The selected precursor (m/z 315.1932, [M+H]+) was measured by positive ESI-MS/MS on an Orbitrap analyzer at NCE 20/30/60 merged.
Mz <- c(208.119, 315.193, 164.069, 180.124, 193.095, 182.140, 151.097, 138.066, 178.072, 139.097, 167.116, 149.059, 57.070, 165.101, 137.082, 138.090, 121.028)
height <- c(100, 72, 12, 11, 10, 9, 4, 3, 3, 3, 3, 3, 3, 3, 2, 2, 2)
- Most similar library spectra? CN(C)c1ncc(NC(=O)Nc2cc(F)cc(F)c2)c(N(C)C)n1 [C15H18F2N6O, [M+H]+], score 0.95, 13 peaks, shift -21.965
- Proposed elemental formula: C16H22N6O
- Give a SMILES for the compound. Cc1ccccc1NC(=O)Nc1cnc(N(C)C)nc1N(C)C
